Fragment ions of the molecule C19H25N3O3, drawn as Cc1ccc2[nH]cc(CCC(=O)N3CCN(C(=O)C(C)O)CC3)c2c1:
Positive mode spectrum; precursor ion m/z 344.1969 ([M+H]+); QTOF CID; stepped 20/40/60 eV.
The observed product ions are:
87.0919(0.113) 115.0543(0.024) 142.0654(0.022) 143.0733(0.058) 144.0813(1.000) 159.1132(0.318) 186.0919(0.128) 344.1974(0.184)
